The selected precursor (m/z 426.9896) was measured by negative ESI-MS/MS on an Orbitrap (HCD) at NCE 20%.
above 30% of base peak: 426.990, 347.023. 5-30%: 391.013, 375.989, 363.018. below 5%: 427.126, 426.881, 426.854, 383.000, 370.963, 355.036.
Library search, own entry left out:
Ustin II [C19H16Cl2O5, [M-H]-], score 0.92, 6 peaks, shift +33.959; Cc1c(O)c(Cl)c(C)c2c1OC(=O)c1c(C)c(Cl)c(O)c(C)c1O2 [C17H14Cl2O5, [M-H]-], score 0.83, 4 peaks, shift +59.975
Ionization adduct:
[M-H]-
Neutral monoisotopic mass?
427.9985
Empirical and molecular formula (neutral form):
C19H15Cl3O5
Fragmentation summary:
391.013 C19H13Cl2O5-; 375.989 C18H10Cl2O5-; 363.018 C18H13Cl2O4-; 347.023 C18H13Cl2O3-
What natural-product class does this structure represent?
Polyketides > Aromatic polyketides
Elucidated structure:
CC=C(C)c1c(Cl)c(O)c(C)c2c1Oc1c(Cl)c(O)c(Cl)c(C)c1C(=O)O2
What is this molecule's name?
Ustin
Dominant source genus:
Aspergillus
